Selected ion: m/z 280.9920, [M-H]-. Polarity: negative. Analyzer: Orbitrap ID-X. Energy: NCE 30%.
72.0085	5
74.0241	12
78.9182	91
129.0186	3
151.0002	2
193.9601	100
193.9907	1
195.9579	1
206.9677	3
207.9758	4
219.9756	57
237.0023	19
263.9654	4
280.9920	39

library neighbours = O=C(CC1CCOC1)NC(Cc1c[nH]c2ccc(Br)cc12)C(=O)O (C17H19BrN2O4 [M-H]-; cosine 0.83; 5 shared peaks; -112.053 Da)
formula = C11H11BrN2O2
fragments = 219.9756 C10H7BrN-; 193.9601 C8H5BrN-; 78.9182 Br-
smiles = NC(Cc1c[nH]c2cc(Br)ccc12)C(=O)O
